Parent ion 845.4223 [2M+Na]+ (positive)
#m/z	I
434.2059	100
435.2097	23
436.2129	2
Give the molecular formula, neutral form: C23H29N3O4. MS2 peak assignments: 434.2059 C23H29N3NaO4+. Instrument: Bruker timsTOF Pro 2. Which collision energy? 40 eV. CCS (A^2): 284.9.
